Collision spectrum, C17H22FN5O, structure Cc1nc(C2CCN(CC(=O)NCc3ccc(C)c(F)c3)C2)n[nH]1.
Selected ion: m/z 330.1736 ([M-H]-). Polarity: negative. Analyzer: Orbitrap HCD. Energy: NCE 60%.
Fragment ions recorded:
[108.0562,100][C5H6N3-] [122.0718,60][C6H8N3-]
[163.0982,21][C8H11N4-] [151.0981,14][C7H11N4-]
[134.0719,11][C7H8N3-] [165.1140,9][C8H13N4-]
[135.0668,8][C6H7N4-] [109.0452,8][C7H6F-]
[136.0874,7][C7H10N3-] [121.0642,5][C6H7N3-]
[110.0717,5][C5H8N3-]
